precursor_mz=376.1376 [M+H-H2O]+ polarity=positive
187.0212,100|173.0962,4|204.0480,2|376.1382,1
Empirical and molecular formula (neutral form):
C23H23NO3S
Peak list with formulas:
187.0212 C11H7OS+, 173.0962 C12H13O+
Which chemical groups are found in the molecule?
amide; alcohol; methoxy; benzene ring; thiophene
Any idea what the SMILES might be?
C(=O)(NCC1(O)CCCc2cc(OC)ccc21)c1ccc(-c2ccsc2)cc1
Instrument:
Orbitrap ID-X
Which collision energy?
NCE 30
